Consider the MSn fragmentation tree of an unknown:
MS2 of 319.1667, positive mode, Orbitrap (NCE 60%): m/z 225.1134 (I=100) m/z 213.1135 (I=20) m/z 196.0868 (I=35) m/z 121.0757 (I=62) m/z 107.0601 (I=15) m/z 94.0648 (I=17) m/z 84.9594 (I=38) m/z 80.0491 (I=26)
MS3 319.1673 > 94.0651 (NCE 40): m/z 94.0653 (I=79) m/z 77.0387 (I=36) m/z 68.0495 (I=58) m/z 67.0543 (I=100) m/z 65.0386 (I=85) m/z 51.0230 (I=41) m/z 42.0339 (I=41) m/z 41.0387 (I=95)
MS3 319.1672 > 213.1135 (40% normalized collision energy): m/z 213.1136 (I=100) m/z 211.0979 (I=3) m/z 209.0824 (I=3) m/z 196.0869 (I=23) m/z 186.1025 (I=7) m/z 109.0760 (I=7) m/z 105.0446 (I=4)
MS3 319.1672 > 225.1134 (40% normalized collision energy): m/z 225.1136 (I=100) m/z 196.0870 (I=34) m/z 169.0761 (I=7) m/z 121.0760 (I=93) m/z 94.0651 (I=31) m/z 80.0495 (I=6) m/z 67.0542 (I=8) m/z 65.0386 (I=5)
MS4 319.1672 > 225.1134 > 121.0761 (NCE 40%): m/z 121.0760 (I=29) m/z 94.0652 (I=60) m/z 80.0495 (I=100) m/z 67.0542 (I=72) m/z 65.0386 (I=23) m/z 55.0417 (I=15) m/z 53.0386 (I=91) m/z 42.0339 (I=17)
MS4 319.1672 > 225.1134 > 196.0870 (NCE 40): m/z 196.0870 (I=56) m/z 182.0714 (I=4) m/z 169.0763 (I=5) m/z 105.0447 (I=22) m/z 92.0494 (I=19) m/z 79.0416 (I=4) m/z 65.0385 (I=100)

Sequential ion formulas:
C18H19N6+ -(C12H11N5)-> C6H8N+
C18H19N6+ -(C6H6N2)-> C12H13N4+
C18H19N6+ -(C5H6N2)-> C13H13N4+ -(C6H4N2)-> C7H9N2+
C18H19N6+ -(C5H6N2)-> C13H13N4+ -(CH3N)-> C12H10N3+
Question: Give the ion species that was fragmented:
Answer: [M+H]+
Question: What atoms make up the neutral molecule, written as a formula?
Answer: C18H18N6
Question: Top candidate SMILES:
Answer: c12[nH]ncc1CCN(c1nc(-c3cccnc3)nc3c1CCC3)C2
